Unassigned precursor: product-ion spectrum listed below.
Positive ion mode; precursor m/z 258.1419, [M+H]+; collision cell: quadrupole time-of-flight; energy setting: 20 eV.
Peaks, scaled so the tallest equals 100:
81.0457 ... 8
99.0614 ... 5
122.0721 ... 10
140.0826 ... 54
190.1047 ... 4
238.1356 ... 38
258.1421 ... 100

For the [M+H]+ case the neutral comes to 258.1419 - 1.0073 = 257.1346 Da.
9 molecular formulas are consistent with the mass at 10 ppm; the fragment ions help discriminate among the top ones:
C14H21ClFN -0.1 ppm, 44%
C12H17F2N3O +2.5 ppm, 100%
C10H22F2NO2P -3.9 ppm, 93%
C12H20FN3S -6.1 ppm, 52%
C15H16FN3 +7.0 ppm, 55%
C12H17F2N3O accounts for the largest share of fragment intensity and is selected (+2.5 ppm, RDBE 5).
Annotated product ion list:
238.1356 C12H17FN3O+, loss of hydrogen fluoride (FH)
190.1047 C9H14F2NO+, loss of C3H4N2
140.0826 C6H10N3O+, loss of C6H8F2
99.0614 C6H8F+, loss of C6H10FN3O
Substructure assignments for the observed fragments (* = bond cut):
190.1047 *CC(=O)N(C)C1CCC(F)(F)CC1
140.0826 *N(C)C(=O)Cn1cccn1
Structure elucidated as CN(C(=O)Cn1cccn1)C1CCC(F)(F)CC1; its formula is C12H17F2N3O.
